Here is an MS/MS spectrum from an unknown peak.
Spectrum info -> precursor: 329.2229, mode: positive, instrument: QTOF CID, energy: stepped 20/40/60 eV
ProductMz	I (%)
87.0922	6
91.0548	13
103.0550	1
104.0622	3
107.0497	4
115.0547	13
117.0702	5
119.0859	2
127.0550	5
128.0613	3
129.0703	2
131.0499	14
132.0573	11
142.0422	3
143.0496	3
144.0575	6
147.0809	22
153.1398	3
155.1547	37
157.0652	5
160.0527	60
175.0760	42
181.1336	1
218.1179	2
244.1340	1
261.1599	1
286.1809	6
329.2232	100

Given [M+H]+, one obtains M = 329.2229 - 1.0073 = 328.2156 Da.
Exam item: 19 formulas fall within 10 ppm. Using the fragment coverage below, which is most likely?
C13H28N8S -0.4 ppm, 67%
C15H31F3N2S -1.2 ppm, 56%
C20H28N2O2 +1.7 ppm, 99%
The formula C20H28N2O2 best accounts for the observed fragments, at +1.7 ppm and RDBE 8.
So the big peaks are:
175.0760 C11H11O2+, loss of C9H18N2
160.0527 C10H8O2+, loss of C10H21N2
155.1547 C9H19N2+, loss of C11H10O2
147.0809 C10H11O+, loss of C10H18N2O
131.0499 C9H7O+, loss of C11H22N2O
Pieces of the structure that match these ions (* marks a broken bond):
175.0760 *C(=O)C1CC1c1ccccc1OC
160.0527 *Oc1ccccc1C1CC1C(*)=O
155.1547 *N1CCN(C2CCCC2)CC1
147.0809 *C1CC1c1ccccc1OC
Formula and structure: C20H28N2O2; COc1ccccc1C1CC1C(=O)N1CCN(C2CCCC2)CC1
